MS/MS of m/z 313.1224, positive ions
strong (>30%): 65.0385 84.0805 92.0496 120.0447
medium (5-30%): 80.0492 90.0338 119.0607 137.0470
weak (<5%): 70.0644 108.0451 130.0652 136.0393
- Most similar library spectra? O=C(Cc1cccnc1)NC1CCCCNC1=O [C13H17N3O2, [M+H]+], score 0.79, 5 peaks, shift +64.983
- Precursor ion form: [M+H]+
- Formulas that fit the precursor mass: C15H16N6S (-1.9 ppm), C14H20N2O4S (+2.4 ppm), C9H18ClF5N4 (+3.6 ppm), C16H18F2O4 (-7.0 ppm); 49 CHNOPSFCl formulas within 10 ppm
- Neutral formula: C14H20N2O4S
- Give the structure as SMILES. CCOC(=O)c1cccc(NS(=O)(=O)N2CCCCC2)c1
- MS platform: Bruker timsTOF Pro 2
- Collision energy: 60 eV
- Collision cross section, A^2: 170.9
